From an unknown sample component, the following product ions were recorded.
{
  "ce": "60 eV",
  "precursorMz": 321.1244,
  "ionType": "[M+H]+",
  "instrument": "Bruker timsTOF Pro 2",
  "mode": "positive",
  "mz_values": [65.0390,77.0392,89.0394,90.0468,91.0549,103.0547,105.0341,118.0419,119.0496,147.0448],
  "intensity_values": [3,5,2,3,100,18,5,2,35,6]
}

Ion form [M+H]+; neutral M computed as 321.1244 - 1.0073 = 320.1171.
Elemental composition C19H16N2O3 (+3.2 ppm, RDBE 13), picked from 58 formulas within 10 ppm.
MS2 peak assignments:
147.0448 C9H7O2+, loss of C10H10N2O
119.0496 C8H7O+, loss of C11H10N2O2
105.0341 C7H5O+, loss of C12H12N2O2; benzoyl
103.0547 C8H7+, loss of C11H10N2O3
91.0549 C7H7+, loss of C12H10N2O3; benzyl/tropylium
Parts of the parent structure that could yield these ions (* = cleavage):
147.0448 *C(=O)c1ccc2c(c1)COC2
119.0496 *c1ccc2c(c1)COC2
Formula C19H16N2O3 - structure O=C(NCc1ncc(-c2ccccc2)o1)c1ccc2c(c1)COC2.
